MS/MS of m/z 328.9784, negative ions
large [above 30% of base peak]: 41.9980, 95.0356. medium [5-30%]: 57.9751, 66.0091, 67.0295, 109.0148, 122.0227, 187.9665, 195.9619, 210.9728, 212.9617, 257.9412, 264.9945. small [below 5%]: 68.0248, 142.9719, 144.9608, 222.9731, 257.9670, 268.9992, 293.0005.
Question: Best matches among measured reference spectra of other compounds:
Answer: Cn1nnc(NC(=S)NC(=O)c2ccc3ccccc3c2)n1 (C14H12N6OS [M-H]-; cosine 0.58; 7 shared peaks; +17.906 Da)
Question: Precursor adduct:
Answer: [M-H]-
Question: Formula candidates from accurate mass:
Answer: C10H8Cl2N6OS (-0.2 ppm), C11H11ClF3O2PS (-0.4 ppm), C10H9F3O5S2 (+4.0 ppm); 50 CHNOPSFCl formulas within 5 ppm
Question: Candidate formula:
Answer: C10H8Cl2N6OS
Question: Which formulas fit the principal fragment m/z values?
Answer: 66.0091 C2N3-, 57.9751 CNS-, 41.9980 CNO-
Question: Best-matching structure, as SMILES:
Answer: Cn1nnc(NC(=S)NC(=O)c2cc(Cl)ccc2Cl)n1
Question: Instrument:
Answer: Orbitrap ID-X
Question: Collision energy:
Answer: merged NCE 15/20/60
